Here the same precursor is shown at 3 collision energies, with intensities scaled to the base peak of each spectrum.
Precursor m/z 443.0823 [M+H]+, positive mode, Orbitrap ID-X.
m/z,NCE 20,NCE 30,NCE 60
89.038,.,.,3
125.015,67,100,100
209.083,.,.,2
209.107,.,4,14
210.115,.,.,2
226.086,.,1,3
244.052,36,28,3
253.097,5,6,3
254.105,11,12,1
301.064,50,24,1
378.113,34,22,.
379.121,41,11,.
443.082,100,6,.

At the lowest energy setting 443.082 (C22H20ClN2O4S+) is the base peak; at the highest, 125.015 (C7H6Cl+) is.
Exercise: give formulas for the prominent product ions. 301.064 C15H13N2O3S+, 254.105 C15H14N2O2+, 209.107 C14H13N2+, 125.015 C7H6Cl+. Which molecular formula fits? C22H19ClN2O4S. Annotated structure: Cc1ccc2c(c1)N(C)C(=O)c1cc(NS(=O)(=O)Cc3ccccc3Cl)ccc1O2.
